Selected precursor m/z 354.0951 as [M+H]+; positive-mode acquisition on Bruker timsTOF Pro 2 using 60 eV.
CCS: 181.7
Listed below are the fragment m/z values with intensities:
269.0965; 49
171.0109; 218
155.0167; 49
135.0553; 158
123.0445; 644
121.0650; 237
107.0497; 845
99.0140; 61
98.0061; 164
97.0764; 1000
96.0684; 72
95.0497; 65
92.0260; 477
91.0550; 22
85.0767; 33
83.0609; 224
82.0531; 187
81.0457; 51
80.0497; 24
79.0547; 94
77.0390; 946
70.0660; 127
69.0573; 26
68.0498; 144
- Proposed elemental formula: C15H19N3O3S2
- Functional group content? methoxy; tertiary amine; sulfonamide; benzene ring; piperazine; thiazole
- Elucidated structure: COc1ccc(S(=O)(=O)N2CCN(Cc3nccs3)CC2)cc1
